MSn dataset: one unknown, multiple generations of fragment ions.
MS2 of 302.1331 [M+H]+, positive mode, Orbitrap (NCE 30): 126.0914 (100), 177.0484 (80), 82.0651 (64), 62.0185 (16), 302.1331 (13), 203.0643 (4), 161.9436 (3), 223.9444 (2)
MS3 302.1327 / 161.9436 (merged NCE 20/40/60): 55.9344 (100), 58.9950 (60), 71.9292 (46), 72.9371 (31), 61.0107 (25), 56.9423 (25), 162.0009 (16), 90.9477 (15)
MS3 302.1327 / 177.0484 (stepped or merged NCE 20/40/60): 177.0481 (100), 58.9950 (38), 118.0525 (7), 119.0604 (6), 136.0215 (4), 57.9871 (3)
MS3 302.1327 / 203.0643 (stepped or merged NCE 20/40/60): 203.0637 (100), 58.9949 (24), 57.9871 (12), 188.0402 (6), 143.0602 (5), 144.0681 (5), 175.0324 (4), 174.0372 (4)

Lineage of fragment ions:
C16H20N3OS+, minus C7H11NO gives C9H9N2S+
C16H20N3OS+, minus C5H9NO gives C11H11N2S+
{"formula": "C16H19N3OS", "smiles": "O=C(CCC1CCNC1)Nc1ccc(-c2nccs2)cc1"}
